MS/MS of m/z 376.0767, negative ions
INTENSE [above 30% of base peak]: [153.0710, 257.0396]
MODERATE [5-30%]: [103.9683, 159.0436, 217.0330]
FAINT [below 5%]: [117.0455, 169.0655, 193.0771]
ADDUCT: [M-H]-
CANDIDATE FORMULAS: C13H15N9OS2 (-0.3 ppm), C20H15N3O3S (+1.5 ppm), C10H21FN3O7PS (+4.7 ppm); 142 CHNOPSFCl formulas within 10 ppm
FORMULA: C20H15N3O3S
FRAGMENTS: 217.0330 C12H9O2S-, 153.0710 C12H9-
SMILES: O=S(=O)(Nc1nnc(-c2ccccc2)o1)c1ccccc1-c1ccccc1
INSTRUMENT: Bruker timsTOF Pro 2
COLLISION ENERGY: 40 eV
CCS: 186.0
